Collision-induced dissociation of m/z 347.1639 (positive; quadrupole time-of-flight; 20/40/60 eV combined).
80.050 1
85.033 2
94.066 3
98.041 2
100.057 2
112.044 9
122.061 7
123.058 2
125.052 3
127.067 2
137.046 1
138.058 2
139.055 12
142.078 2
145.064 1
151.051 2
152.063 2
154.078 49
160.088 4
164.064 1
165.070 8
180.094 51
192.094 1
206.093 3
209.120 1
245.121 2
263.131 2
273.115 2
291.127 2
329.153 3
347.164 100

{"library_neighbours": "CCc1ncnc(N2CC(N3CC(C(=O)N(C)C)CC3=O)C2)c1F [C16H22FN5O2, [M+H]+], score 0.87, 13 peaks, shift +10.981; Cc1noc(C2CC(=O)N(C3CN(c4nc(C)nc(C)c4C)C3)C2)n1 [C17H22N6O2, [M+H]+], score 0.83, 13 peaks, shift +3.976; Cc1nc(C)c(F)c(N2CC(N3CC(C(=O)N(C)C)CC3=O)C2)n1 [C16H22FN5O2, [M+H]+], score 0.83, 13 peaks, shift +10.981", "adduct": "[M+H]+", "neutral_mass": "346.1554", "formula": "C16H19FN6O2", "fragments": "329.153 C16H18FN6O+, 180.094 C9H11FN3+, 154.078 C7H9FN3+, 125.052 C6H6FN2+, 112.044 C5H5FN2+", "groups": "lactam; pyrimidine; aryl fluoride", "smiles": "CCc1ncnc(N2CC(N3CC(c4nc(C)no4)CC3=O)C2)c1F", "name": "1-[1-(6-ethyl-5-fluoropyrimidin-4-yl)azetidin-3-yl]-4-(3-methyl-1,2,4-oxadiazol-5-yl)pyrrolidin-2-one"}
